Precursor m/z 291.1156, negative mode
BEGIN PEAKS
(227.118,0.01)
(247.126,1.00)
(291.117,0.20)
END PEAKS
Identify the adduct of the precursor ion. [M-H]-
Molecule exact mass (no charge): 292.1223
Candidate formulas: C15H17FN2O3 (+1.9 ppm), C10H18ClFN6O (+4.8 ppm), C8H20N8S2 (-8.1 ppm); 30 CHNOPSFCl formulas within 10 ppm
Best-fit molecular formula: C15H17FN2O3
State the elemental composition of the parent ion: C15H16FN2O3-
Give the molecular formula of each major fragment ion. 247.126 C14H16FN2O-
What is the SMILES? C1N(C(=O)c2cc(C(=O)O)cnc2C)CC2CCC12CF
Instrument: Bruker timsTOF Pro 2
Collision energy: 20 eV
CCS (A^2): 174.9
